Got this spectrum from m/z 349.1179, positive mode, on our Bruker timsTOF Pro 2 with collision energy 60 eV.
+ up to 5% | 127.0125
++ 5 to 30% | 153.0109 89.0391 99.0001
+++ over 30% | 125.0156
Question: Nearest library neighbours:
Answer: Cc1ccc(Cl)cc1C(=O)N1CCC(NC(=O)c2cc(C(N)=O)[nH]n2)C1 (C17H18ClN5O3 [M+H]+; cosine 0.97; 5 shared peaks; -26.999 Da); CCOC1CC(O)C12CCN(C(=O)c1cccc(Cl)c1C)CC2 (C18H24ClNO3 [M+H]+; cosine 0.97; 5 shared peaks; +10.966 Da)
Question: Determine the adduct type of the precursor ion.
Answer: [M+H]+
Question: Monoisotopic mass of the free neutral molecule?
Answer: 348.1102
Question: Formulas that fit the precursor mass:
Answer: C15H17ClN6O2 (+1.4 ppm), C15H16F4N2O3 (+2.6 ppm), C20H19ClF2O (+3.9 ppm); 98 CHNOPSFCl formulas within 10 ppm
Question: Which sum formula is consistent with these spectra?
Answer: C15H17ClN6O2
Question: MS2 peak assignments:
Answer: 153.0109 C8H6ClO+; 125.0156 C7H6Cl+; 89.0391 C7H5+
Question: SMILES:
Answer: Cc1cc(Cl)ccc1C(=O)N1CCN(C(=O)Cn2cnnn2)CC1
